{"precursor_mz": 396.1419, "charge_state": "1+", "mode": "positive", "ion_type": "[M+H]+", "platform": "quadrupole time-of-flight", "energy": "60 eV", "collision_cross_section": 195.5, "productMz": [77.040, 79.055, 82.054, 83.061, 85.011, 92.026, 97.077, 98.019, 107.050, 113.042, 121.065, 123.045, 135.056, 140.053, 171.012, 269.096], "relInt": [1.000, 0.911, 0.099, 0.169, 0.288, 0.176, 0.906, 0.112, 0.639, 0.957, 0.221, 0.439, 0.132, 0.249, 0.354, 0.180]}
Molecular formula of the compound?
C18H25N3O3S2
SMILES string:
COc1ccc(S(=O)(=O)N2CCN(Cc3ncc(C(C)C)s3)CC2)cc1
